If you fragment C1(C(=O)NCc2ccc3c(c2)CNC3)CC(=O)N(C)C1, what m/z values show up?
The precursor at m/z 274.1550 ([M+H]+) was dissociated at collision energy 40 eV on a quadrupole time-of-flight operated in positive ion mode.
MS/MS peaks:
Mz = 98.0602 relInt = 3 ann = C5H8NO+
Mz = 105.0701 relInt = 11 ann = C8H9+
Mz = 115.0545 relInt = 6 ann = C9H7+
Mz = 117.0579 relInt = 71 ann = C8H7N+
Mz = 130.0652 relInt = 4 ann = C9H8N+
Mz = 131.0733 relInt = 14 ann = C9H9N+
Mz = 132.0814 relInt = 100 ann = C9H10N+
Mz = 231.1128 relInt = 2 ann = C13H15N2O2+
Collision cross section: 156.8
